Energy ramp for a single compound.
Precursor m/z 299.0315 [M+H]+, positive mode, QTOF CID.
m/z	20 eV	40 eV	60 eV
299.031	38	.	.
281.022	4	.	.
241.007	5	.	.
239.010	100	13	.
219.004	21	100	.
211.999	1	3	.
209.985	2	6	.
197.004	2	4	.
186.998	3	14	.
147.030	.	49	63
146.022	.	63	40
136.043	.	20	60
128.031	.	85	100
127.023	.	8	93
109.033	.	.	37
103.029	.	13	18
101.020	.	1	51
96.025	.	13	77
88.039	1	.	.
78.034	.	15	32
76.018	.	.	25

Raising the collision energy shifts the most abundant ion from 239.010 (C7H6F3N2O2S+) to 128.031 (C6H4F2N+).
Fragments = 239.010 C7H6F3N2O2S+; 186.998 C6H4FN2O2S+; 146.022 C6H3F3N+; 128.031 C6H4F2N+; 78.034 C5H4N+; 76.018 C5H2N+
Formula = C9H9F3N2O4S
Smiles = O=C(O)CCNS(=O)(=O)c1cccnc1C(F)(F)F
